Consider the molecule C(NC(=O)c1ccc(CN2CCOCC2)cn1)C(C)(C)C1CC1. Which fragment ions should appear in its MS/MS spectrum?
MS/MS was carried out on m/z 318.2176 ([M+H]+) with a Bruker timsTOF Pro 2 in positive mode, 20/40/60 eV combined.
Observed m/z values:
77.039 2 C6H5+
83.086 3 C6H11+
86.061 2 C4H8NO+
92.050 32 C6H6N+
100.076 2 C5H10NO+
104.050 4 C7H6N+
106.066 2 C7H8N+
120.045 40 C7H6NO+
131.061 13 C8H7N2+
137.072 2 C7H9N2O+
149.071 50 C8H9N2O+
231.150 4 C14H19N2O+
318.218 100 C18H28N3O2+
Ion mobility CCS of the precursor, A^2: 194.2
